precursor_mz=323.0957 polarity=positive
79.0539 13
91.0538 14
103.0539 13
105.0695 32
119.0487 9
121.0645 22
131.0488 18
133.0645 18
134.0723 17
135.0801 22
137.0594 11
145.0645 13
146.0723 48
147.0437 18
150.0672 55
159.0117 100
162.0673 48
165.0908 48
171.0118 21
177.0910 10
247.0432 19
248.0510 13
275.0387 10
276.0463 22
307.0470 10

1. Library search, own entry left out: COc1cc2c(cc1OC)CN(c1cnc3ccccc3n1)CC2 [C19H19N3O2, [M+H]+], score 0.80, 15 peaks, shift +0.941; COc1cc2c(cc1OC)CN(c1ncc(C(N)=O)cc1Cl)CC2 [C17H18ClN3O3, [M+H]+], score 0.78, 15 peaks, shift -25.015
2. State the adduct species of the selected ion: [M+H]+
3. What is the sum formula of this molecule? C16H16ClFN2O2
4. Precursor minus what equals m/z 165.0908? C6H4ClFN2
5. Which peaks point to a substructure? 121.0645 = methoxybenzyl, 91.0538 = benzyl/tropylium
6. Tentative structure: COc1cc2c(cc1OC)CN(c1ncc(Cl)cc1F)CC2
7. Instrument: Orbitrap ID-X
8. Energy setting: NCE 60%
